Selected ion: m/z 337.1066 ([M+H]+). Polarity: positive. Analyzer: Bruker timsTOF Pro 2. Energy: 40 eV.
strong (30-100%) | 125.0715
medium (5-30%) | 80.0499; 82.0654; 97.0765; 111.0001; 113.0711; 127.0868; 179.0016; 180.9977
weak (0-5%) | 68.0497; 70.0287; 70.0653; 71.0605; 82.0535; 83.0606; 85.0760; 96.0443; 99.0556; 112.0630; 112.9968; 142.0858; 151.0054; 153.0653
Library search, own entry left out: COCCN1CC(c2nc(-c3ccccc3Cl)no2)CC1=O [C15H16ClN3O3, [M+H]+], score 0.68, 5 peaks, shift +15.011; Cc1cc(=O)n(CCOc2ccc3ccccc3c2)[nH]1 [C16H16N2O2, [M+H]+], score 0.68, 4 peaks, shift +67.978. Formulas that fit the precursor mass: C15H17ClN4O3 (+1.2 ppm), C12H18ClFN4O4 (-2.2 ppm), C11H15F3N6OS (+3.9 ppm), C13H21O8P (+5.7 ppm), C21H14F2O2 (+9.3 ppm); 93 CHNOPSFCl formulas within 10 ppm. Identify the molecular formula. C15H17ClN4O3. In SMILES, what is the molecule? COCC(=O)N1CCN(c2nc(-c3cccc(Cl)c3)no2)CC1.
